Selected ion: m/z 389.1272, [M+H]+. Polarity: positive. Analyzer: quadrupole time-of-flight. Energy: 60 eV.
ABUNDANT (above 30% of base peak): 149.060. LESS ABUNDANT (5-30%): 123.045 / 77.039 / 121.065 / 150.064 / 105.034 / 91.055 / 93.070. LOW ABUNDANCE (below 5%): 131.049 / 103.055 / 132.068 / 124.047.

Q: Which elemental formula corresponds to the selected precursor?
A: C20H22ClN2O4+
Q: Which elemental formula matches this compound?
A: C20H21ClN2O4
Q: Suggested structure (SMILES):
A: O=C(Cc1ccc2c(c1)OCCO2)Nc1cc(Cl)ccc1N1CCOCC1
